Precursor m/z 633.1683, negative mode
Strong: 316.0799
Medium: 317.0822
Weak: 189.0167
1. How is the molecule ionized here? [2M-H]-
2. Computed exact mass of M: 317.0875
3. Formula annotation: C14H14F3NO4
4. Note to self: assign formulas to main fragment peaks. 316.0799 C14H13F3NO4-
5. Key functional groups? carboxylic acid, amide, benzene ring, morpholine, trifluoromethyl
6. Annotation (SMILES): O=C(O)CC1CN(C(=O)c2ccccc2C(F)(F)F)CCO1
7. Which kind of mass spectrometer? Bruker timsTOF Pro 2
8. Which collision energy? 20 eV
9. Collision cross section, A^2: 225.7
